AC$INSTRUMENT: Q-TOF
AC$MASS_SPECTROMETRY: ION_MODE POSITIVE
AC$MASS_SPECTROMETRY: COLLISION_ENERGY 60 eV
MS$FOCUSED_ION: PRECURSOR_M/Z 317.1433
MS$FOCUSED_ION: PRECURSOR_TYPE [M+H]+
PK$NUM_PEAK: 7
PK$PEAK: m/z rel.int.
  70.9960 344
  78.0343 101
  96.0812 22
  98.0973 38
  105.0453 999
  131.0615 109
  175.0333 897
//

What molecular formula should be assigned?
C16H20N4OS
Resolved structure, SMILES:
CC1(C(N)=O)CCCCN1Cc1csc(-c2ccccn2)n1
